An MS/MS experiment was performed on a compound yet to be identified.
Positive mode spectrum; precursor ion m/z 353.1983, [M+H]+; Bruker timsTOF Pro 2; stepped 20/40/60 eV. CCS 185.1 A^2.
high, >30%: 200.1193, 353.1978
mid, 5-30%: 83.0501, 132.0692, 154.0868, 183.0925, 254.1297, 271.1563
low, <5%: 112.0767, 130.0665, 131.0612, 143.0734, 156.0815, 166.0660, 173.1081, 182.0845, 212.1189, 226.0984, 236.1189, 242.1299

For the [M+H]+ case the neutral comes to 353.1983 - 1.0073 = 352.1910 Da.
Q: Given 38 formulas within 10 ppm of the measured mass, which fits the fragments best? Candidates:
C11H26FN8O2P +2.8 ppm, 89%
C20H24N4O2 +3.1 ppm, 91%
C10H22F2N10O2 +4.3 ppm, 81%
C15H25ClN8 +5.5 ppm, 75%
C13H21FN10O +7.5 ppm, 86%
C20H24N4O2 (+3.1 ppm, RDBE 11) gives the best fit to the product ions.
Observed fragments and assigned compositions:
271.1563 C15H19N4O+, loss of C5H6O
254.1297 C15H16N3O+, loss of C5H9NO
200.1193 C12H14N3+, loss of C8H11NO2
183.0925 C12H11N2+, loss of C8H14N2O2
83.0501 C5H7O+, loss of C15H18N4O
Give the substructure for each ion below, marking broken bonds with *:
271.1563 *NCCC(=O)Nc1c2c(nn1-c1ccccc1)CCC2
254.1297 *CCC(=O)Nc1c2c(nn1-c1ccccc1)CCC2
200.1193 *Nc1c2c(nn1-c1ccccc1)CCC2
183.0925 *c1c2c(nn1-c1ccccc1)CCC2
This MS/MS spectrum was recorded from CC1CC1C(=O)NCCC(=O)Nc1c2c(nn1-c1ccccc1)CCC2, which has the formula C20H24N4O2.
